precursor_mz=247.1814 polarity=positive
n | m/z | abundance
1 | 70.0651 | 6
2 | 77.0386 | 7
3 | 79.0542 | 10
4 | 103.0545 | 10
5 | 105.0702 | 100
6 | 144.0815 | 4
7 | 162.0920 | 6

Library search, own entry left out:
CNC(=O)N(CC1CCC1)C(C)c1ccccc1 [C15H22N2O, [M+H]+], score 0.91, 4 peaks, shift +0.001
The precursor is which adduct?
[M+H]+
Formula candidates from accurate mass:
C12H23FN2O2 (-0.9 ppm), C15H22N2O (+3.7 ppm), C14H27ClO (-3.7 ppm), C8H19FN8 (+10.0 ppm), C12H26N2OS (-10.0 ppm); 6 CHNOPSFCl formulas within 10 ppm
Formula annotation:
C15H22N2O
Best-matching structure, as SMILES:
CN(CCc1ccccc1)C(=O)CC1(N)CCC1
Which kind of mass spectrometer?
Bruker timsTOF Pro 2
Which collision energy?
40 eV
Collision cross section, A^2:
155.6
